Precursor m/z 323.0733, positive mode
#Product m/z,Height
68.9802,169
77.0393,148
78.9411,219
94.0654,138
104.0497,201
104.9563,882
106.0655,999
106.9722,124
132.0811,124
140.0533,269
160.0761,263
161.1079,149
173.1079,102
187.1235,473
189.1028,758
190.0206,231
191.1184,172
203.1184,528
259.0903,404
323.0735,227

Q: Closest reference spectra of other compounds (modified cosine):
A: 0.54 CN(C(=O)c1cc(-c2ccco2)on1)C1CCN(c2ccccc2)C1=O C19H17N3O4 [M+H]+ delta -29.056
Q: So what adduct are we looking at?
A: [M+H]+
Q: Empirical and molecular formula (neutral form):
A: C14H15ClN4OS
Q: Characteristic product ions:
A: 77.0393 = phenyl
Q: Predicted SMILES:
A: CN(Cc1nnsc1Cl)C1CCN(c2ccccc2)C1=O
Q: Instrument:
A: Bruker timsTOF Pro 2
Q: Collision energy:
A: stepped 20/40/60 eV
Q: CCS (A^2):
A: 171.1
